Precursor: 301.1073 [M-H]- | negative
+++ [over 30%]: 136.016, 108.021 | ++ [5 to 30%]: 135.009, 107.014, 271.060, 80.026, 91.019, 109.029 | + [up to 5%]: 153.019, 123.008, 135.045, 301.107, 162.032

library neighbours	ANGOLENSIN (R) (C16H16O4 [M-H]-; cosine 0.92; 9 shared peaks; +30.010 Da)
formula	C17H18O5
fragments	271.060 C15H11O5-; 136.016 C7H4O3-; 135.009 C7H3O3-; 108.021 C6H4O2-; 107.014 C6H3O2-
class	Phenylpropanoids and polyketides / Alpha-methyldeoxybenzoin flavonoids
smiles	COc1cc(OC)cc(C(C)C(=O)c2ccc(O)cc2O)c1
instrument	Orbitrap ID-X
collision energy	NCE 45
